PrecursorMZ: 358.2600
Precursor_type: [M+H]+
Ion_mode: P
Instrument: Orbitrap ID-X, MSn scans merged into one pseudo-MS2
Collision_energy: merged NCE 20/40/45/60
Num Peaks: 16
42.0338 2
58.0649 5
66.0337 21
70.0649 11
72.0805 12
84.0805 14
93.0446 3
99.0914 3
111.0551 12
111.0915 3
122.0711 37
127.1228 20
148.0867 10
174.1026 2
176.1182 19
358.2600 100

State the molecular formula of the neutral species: C20H31N5O. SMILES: CCN1CCN(CC#CCOC2CCN(c3cncc(C)n3)CC2)CC1.
